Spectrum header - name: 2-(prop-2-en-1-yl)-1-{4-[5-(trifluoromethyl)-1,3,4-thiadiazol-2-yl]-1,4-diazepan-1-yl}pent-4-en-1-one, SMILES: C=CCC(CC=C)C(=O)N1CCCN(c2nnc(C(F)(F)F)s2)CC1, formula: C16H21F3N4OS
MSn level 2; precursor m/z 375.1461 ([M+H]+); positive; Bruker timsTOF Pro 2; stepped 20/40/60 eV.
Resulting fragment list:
tall (>30%): [253.074 [C8H12F3N4S+]	375.147 [C16H22F3N4OS+]	95.086 [C7H11+]]
medium (5-30%): [210.032 [C6H7F3N3S+]	67.055 [C5H7+]	182.000 [C4H3F3N3S+]	79.055 [C6H7+]	93.071]
Collision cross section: 173.3
